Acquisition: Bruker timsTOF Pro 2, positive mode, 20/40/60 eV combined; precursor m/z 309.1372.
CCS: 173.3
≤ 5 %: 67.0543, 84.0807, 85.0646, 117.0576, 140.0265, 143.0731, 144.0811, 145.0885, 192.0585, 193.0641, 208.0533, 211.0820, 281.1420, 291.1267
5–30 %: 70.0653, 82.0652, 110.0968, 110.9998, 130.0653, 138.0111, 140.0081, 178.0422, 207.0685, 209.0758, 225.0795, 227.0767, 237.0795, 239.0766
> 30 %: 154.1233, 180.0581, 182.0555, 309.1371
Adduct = [M+H]+
Formula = C16H21ClN2O2
Smiles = O=C1C(NC2CCOCC2)CCCN1c1ccccc1Cl
Name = 1-(2-chlorophenyl)-3-[(oxan-4-yl)amino]piperidin-2-one
